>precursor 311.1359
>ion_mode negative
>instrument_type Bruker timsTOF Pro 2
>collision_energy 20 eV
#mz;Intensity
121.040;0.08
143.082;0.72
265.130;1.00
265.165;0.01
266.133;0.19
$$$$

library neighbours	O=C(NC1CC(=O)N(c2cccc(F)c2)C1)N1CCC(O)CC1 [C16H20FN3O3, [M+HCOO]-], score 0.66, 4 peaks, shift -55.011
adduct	[M+HCOO]-
formula	C12H18N4O3
precursor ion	C13H19N4O5-
rdbe	6
groups	amide, morpholine, pyrazole
smiles	CC1OCCN(C(=O)Cc2cnn(C)c2)C1C(N)=O
